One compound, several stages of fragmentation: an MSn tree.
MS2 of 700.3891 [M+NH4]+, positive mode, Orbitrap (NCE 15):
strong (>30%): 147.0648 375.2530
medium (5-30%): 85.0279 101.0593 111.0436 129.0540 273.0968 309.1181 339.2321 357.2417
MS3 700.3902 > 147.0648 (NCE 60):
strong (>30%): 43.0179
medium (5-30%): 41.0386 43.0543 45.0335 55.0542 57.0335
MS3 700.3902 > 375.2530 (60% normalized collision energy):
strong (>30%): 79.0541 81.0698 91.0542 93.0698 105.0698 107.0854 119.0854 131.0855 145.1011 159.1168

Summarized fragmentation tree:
C35H58NO13+ -(C29H47NO9)-> C6H11O4+
C35H58NO13+ -(C12H23NO9)-> C23H35O4+
Q: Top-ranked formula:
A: C35H54O13
Q: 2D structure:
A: C(O)C1OC(OC2C(OC3CCC4(C)C(CCC5C4CCC4(C)C(C6=CC(=O)OC6)CCC54O)C3)OC(C)C(O)C2O)C(O)C(O)C1O
